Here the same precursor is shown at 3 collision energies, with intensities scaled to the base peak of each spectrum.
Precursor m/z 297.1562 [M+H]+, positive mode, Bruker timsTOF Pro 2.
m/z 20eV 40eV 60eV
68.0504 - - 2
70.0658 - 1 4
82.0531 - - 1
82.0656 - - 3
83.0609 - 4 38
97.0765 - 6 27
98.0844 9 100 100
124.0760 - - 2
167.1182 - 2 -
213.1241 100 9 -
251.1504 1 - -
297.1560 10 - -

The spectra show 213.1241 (C10H17N2O3+) as the strongest signal at low energy, with 98.0844 (C5H10N2+) taking its place at high energy.
1. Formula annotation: C13H20N4O4
2. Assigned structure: Cc1noc(CN2CCN(C3(C(=O)O)CCOC3)CC2)n1
